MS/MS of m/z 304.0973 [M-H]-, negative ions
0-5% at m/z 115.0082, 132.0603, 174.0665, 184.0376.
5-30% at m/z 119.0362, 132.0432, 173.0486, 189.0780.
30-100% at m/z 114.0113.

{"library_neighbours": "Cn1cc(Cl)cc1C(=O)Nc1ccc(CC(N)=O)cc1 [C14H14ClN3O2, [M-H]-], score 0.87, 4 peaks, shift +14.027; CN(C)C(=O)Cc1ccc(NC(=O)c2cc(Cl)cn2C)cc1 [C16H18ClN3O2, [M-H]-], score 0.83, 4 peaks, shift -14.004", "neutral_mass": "305.1043", "candidate_formulas": "C9H13F2N7O3 (-0.7 ppm), C14H16ClN5O (+0.8 ppm), C10H22F2NO3PS (+6.5 ppm), C11H19F4NO2S (-8.8 ppm); 49 CHNOPSFCl formulas within 10 ppm", "formula": "C14H16ClN5O", "fragments": "189.0780 C9H9N4O-, 119.0362 C5H3N4-, 114.0113 C5H5ClN-", "groups": "amide, pyrrolidine, pyrimidine, aryl chloride", "smiles": "Cn1cc(Cl)cc1C(=O)Nc1cncnc1N1CCCC1", "instrument": "Bruker timsTOF Pro 2", "collision_energy": "60 eV", "ccs": "172.9"}
